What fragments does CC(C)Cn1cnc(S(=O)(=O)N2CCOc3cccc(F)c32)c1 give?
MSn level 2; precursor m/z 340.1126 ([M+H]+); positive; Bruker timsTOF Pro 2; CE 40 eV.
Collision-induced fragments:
138.0361: 22 "C7H5FNO+", 152.0518: 7, 153.0593: 100
